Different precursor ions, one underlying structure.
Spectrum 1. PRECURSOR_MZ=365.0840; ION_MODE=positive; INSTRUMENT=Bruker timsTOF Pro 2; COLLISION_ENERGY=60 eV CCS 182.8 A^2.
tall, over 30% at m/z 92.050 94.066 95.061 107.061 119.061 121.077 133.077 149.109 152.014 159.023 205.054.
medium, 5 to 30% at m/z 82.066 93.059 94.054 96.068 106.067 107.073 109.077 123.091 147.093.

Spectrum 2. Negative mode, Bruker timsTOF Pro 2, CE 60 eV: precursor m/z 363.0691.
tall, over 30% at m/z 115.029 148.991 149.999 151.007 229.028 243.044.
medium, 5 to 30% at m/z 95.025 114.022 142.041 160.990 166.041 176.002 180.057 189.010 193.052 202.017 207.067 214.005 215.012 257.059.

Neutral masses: 364.0767 from 365.0840 as [M+H]+, 364.0764 from 363.0691 as [M-H]-.
Q: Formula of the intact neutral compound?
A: C16H17ClN4O2S
Q: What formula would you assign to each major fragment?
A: from the [M-H]- precursor, 151.007 C7H4ClN2-; 149.999 C7H3ClN2-; 148.991 C7H2ClN2-; 115.029 C7H3N2-; 114.022 C7H2N2-
Q: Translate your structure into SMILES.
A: CCc1nc(S(=O)(=O)Nc2ccc(Cl)cc2C#N)cn1CC1CC1
